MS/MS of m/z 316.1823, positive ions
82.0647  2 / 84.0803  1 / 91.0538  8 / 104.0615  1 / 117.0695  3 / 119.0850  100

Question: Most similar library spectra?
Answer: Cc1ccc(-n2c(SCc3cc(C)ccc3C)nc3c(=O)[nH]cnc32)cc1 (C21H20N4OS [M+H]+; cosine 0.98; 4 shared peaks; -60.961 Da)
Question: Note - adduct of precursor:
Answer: [M+H]+
Question: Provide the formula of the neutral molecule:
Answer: C18H22FN3O
Question: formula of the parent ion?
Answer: C18H23FN3O+
Question: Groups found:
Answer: tertiary amine; benzene ring; piperidine; pyrimidine; aryl fluoride
Question: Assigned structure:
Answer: c1c(C)ccc(C)c1CN1CCC(Oc2ncc(F)cn2)CC1
Question: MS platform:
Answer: Orbitrap ID-X
Question: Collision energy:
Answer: NCE 60
